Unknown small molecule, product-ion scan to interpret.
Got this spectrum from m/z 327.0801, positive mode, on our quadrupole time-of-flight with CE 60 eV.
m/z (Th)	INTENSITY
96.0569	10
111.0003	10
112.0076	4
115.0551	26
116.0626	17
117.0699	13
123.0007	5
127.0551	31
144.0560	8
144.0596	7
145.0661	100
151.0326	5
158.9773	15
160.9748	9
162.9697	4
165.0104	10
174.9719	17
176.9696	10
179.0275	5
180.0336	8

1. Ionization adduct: [M+H]+
2. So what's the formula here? C14H16Cl2N4O
3. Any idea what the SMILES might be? c1(Cl)c(Cl)ccc2c1OCCCC2NCc1cnn(C)n1
